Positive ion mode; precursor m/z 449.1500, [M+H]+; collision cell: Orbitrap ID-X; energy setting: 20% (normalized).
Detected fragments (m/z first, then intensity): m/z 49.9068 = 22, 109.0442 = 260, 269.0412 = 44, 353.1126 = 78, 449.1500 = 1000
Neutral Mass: 448.1435
Formula: C25H21FN2O5
Precursor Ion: C25H22FN2O5+
Smiles: O=C(COc1cccc2c1CCN(Cc1ccc(F)cc1)C2=O)Nc1ccc2c(c1)OCO2
